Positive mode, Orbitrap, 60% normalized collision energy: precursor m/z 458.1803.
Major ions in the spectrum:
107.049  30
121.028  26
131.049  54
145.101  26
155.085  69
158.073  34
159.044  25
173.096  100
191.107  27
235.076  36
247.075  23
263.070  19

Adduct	[M+NH4]+
Formula	C24H24O8
Class	Fatty acid esters
Smiles	COC(=O)C1(Cc2ccc(O)c(CC3OC3(C)C)c2)OC(=O)C(O)=C1c1ccc(O)cc1
Name	Butyrolactone III
Main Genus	Aspergillus
